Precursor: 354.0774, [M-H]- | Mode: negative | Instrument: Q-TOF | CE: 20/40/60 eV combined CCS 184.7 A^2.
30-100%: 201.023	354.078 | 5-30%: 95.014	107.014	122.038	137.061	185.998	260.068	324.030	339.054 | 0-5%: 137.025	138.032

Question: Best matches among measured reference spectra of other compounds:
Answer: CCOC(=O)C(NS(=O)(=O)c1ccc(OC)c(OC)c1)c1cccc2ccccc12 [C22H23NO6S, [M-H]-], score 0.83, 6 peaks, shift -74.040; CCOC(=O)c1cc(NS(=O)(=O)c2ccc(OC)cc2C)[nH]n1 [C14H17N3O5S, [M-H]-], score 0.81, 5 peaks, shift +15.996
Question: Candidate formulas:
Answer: C17H16F3NO2S (-2.0 ppm), C14H17N3O6S (+2.5 ppm), C13H20Cl2FN3O3 (-5.3 ppm); 112 CHNOPSFCl formulas within 10 ppm
Question: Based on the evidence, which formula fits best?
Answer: C14H17N3O6S
Question: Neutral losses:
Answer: CH3 (a methyl radical) to 339.054
Question: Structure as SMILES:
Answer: CCOC(=O)c1cc(NS(=O)(=O)c2ccc(OC)c(OC)c2)[nH]n1
Question: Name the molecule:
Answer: ethyl 5-(3,4-dimethoxybenzenesulfonamido)-1H-pyrazole-3-carboxylate
